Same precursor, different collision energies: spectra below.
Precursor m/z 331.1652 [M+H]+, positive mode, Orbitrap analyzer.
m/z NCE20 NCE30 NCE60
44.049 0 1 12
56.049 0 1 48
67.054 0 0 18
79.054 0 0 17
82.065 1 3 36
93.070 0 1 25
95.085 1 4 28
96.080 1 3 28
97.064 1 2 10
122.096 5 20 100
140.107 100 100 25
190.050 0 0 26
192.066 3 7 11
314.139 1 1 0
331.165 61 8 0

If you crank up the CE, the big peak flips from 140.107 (C8H14NO+) to 122.096 (C8H12N+).
{"formula": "C18H22N2O4", "smiles": "COC(=O)c1cc2cc(NC(=O)CCC3CCNCC3)ccc2o1"}
